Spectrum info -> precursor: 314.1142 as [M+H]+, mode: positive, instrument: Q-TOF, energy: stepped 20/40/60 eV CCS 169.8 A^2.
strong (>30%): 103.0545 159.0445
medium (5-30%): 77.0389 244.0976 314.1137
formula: C16H15N3O4
smiles: Cc1cccc2cc(C(=O)N3CCOCC3c3ncon3)oc12
